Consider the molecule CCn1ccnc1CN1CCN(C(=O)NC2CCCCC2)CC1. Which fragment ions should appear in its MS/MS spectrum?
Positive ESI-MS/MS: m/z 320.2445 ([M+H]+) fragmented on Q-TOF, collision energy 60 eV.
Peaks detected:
**STRONG, over 30%** 81.046 [C4H5N2+] / 99.092 [C5H11N2+] / 109.077 [C6H9N2+]
**MEDIUM, 5 to 30%** 70.066 [C4H8N+] / 84.069 [C4H8N2+]
**WEAK, up to 5%** 97.076 [C5H9N2+]
